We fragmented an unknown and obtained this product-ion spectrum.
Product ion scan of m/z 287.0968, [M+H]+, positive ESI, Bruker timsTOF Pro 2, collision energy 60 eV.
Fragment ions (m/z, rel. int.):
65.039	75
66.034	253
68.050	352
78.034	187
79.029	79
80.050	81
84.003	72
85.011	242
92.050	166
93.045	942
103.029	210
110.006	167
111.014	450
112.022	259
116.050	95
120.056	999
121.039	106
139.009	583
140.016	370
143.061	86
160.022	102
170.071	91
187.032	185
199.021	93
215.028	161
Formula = C14H14N4OS
Smiles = CCn1nccc1C=Cc1nc(=O)c2c(C)csc2[nH]1
